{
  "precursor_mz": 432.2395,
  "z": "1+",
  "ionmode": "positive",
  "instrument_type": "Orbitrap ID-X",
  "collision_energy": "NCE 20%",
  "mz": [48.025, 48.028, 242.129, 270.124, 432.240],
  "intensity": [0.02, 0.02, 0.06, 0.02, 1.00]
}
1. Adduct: [M+H]+
2. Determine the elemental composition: C25H29N5O2
3. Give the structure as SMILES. O=C(Cn1cc(-c2ccccc2)c(N2CCOCC2)n1)N1CCN(c2ccccc2)CC1
